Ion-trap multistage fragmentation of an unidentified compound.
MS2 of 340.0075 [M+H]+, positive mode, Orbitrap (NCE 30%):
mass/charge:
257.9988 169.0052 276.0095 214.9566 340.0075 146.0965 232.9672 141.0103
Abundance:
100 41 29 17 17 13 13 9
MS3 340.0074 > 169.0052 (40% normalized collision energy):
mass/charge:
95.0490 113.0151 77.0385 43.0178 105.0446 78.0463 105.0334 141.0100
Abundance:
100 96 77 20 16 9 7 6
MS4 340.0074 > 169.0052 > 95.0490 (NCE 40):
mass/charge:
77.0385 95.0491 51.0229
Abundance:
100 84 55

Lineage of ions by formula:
C11H15ClNO5S2+ -(C3H9NO3S2)-> C8H6ClO2+
{"formula": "C11H14ClNO5S2", "smiles": "C(=O)(O)c1cc(Cl)cc(S(=O)(=O)NCC[S+](C)[O-])c1C"}
